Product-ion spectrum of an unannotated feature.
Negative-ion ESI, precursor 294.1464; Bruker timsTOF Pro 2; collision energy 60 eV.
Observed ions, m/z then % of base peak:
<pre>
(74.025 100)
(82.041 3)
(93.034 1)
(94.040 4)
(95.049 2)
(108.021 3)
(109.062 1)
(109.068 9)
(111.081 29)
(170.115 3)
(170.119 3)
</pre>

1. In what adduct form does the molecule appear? [M-H]-
2. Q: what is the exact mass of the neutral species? 295.1532
3. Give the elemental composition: C14H21N3O4
4. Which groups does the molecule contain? carboxylic acid, amide, pyrazole
5. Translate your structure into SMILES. CC1CCCC(OCC(=O)Nc2ccn(CC(=O)O)n2)C1
